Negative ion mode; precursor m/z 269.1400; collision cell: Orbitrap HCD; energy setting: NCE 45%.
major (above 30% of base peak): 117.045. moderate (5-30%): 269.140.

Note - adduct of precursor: [M-H]-. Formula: C15H18N4O. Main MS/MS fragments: 117.045 C7H5N2-. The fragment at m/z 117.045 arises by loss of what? C8H12N2O. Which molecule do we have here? Facinicline. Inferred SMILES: O=C(NC1CN2CCC1CC2)c1n[nH]c2ccccc12.
